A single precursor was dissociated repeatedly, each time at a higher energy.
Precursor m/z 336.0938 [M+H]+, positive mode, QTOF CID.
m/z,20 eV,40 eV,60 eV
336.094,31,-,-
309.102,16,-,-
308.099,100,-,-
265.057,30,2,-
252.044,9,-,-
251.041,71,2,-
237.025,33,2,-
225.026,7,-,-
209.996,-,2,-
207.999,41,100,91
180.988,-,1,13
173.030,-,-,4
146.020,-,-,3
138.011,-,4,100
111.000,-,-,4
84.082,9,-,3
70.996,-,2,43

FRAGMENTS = 308.099 C15H19ClN3S+, 265.057 C13H14ClN2S+, 251.041 C12H12ClN2S+, 237.025 C11H10ClN2S+, 207.999 C10H7ClNS+
FORMULA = C16H18ClN3OS
SMILES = CC1C(=O)NCCCN1Cc1csc(-c2ccc(Cl)cc2)n1
